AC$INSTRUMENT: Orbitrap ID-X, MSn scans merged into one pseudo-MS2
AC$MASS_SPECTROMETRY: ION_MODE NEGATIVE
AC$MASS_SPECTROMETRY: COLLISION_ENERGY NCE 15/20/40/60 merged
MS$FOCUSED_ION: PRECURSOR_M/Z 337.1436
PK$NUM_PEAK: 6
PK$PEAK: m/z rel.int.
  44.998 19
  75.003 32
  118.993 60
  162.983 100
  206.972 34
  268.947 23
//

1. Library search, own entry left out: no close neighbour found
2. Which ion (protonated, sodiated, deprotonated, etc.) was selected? [M+Cl]-
3. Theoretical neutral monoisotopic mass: 302.1743
4. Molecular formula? C16H22N4O2
5. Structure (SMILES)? C1CCN(C(=O)NCCc2ccco2)CC1c1cc(C)[nH]n1
